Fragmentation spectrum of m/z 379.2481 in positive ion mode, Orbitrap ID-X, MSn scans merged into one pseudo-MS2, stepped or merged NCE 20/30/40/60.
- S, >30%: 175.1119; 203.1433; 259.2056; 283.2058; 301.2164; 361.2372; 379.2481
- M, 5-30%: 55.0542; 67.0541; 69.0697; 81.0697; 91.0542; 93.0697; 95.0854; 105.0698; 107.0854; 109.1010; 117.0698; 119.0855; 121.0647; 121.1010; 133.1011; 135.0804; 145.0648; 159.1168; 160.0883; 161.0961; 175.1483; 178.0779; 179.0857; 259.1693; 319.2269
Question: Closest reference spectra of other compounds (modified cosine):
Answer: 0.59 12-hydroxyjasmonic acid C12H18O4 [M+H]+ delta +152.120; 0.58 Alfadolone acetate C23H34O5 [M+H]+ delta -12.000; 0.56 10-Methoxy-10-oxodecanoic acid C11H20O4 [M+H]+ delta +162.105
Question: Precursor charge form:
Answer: [M+H]+
Question: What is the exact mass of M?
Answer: 378.2406
Question: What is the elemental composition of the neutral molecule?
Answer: C22H34O5
Question: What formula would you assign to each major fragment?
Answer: 301.2164 C20H29O2+; 283.2058 C20H27O+; 259.2056 C18H27O+; 203.1433 C14H19O+; 175.1119 C12H15O+
Question: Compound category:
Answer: Lipids and lipid-like molecules > Prenol lipids > Diterpenoids
Question: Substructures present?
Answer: carboxylic acid, ester, ketone
Question: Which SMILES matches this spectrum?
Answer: CC(=O)OCC1=CC(=O)CC2C1(C)CCC(C)C2(C)CCC(C)CC(=O)O
